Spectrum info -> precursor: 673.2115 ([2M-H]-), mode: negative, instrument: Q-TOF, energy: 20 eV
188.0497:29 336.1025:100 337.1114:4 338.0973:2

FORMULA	C15H19N3O4S
FRAGMENTS	336.1025 C15H18N3O4S-; 188.0497 C6H10N3O2S-
GROUPS	carboxylic acid; sulfonamide; benzene ring; imidazole
SMILES	C(=O)(O)Cc1ccc(CNS(=O)(=O)c2cn(C(C)C)cn2)cc1
